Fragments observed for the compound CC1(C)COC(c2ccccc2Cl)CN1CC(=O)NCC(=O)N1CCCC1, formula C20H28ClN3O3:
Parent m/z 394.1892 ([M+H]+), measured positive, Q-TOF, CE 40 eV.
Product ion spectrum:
mz = { 72.0820, 129.1029, 130.0659, 131.0733, 139.0318, 155.0826, 166.0424, 168.0585, 194.0371, 223.0640, 238.1003, 265.1113 };
intensity = { 55, 172, 124, 104, 113, 42, 999, 76, 59, 176, 642, 248 };
ion = ["C4H10N+", "C6H13N2O+", "C9H8N+", "C9H9N+", "C8H8Cl+", "C7H11N2O2+", "C9H9ClN+", "C9H11ClN+", "C10H9ClNO+", "C11H12ClN2O+", "C13H17ClNO+", "C14H18ClN2O+"]
